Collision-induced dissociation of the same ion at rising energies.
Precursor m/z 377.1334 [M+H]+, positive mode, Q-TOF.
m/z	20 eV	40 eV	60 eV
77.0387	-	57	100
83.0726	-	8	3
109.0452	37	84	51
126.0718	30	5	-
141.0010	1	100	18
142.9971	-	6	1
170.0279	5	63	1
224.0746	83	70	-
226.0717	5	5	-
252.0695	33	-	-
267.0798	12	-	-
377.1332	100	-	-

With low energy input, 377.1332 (C19H22FN2O3S+) is the prominent product ion; with high energy input, 77.0387 (C6H5+) is.
1. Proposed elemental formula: C19H21FN2O3S
2. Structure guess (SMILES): O=C(NCc1ccccc1F)C1CCCN(S(=O)(=O)c2ccccc2)C1
